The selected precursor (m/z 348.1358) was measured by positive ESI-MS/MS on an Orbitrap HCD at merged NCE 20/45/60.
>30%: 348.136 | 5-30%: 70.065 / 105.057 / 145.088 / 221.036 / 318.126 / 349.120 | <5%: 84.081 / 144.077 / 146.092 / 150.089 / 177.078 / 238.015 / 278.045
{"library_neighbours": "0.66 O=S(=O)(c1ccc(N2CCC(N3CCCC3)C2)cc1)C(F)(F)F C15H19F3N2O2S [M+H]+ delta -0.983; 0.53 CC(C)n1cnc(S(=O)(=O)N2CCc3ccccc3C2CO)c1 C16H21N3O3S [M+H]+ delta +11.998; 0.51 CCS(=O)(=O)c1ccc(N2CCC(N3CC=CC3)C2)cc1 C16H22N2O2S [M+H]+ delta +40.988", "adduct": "[M+Na]+", "formula": "C15H23N3O3S", "precursor_ion": "C15H23N3NaO3S+", "fragments": "318.126 C14H21N3NaO2S+, 221.036 C8H10N2NaO2S+, 150.089 C7H13NNaO+, 105.057 C7H7N+, 84.081 C5H10N+, 70.065 C4H8N+", "neutral_losses": "CH2O (formaldehyde) to 318.126", "smiles": "COC(C)c1nc(CNC(=O)N2CCC3(CCO3)CC2)cs1"}
